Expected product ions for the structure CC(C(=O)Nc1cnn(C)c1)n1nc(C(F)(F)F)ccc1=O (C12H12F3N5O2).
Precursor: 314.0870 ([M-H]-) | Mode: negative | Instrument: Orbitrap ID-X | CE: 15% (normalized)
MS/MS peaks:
S (30-100%): m/z 191.043
M (5-30%): m/z 121.040 / 149.009
W (0-5%): m/z 41.998
